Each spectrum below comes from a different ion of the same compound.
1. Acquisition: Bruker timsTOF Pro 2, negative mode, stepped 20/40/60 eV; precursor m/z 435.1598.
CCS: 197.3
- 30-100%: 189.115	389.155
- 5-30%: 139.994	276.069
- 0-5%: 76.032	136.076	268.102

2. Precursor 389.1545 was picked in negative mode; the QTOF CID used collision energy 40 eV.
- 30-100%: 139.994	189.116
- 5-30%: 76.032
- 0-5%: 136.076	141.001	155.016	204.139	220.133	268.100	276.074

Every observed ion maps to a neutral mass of 390.1616 from 435.1598 as [M+HCOO]-; 390.1618 from 389.1545 as [M-H]-.
1. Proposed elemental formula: C20H26N2O4S
2. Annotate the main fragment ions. from the [M-H]- precursor, 189.116 C12H15NO-; 139.994 C6H4O2S-; 76.032 C6H4-
3. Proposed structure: O=S(=O)(c1ccc(C(=O)NC(C)(C)CC)cc1)N(C)c1ccccc1OC
4. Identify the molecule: 4-[(2-methoxyphenyl)(methyl)sulfamoyl]-N-(2-methylbutan-2-yl)benzamide
